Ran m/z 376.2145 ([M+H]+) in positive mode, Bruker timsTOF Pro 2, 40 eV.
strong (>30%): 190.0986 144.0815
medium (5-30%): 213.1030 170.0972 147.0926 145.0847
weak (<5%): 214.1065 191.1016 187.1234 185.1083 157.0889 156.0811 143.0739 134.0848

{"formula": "C22H25N5O", "smiles": "O=C(NCCc1cnc(C2CC2)nc1)N1CCCn2c(cc3ccccc32)C1"}
